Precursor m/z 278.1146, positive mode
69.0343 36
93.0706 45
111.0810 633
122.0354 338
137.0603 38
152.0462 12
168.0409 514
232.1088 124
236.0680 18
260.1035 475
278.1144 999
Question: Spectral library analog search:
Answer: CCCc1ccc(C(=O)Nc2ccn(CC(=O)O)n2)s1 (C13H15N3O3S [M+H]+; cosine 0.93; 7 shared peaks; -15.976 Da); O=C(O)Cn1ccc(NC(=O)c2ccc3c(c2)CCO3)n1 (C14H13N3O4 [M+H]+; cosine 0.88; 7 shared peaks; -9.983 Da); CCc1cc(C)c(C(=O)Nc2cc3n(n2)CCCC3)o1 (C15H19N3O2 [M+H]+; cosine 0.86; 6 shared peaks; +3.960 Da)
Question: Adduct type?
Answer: [M+H]+
Question: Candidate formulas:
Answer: C13H21ClFNS (+2.2 ppm), C13H15N3O4 (+3.9 ppm), C11H17F2N3OS (+4.6 ppm), C8H15F4N3O3 (+8.6 ppm), C14H16FN3S (+8.8 ppm); 21 CHNOPSFCl formulas within 10 ppm
Question: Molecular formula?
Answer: C13H15N3O4
Question: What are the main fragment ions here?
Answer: 260.1035 C13H14N3O3+; 232.1088 C12H14N3O2+; 168.0409 C6H6N3O3+; 122.0354 C5H4N3O+; 111.0810 C7H11O+
Question: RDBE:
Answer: 8
Question: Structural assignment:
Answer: CC(C)c1ccoc1C(=O)Nc1ccn(CC(=O)O)n1
Question: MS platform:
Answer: Bruker timsTOF Pro 2
Question: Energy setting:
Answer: 20 eV
Question: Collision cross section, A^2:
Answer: 167.7
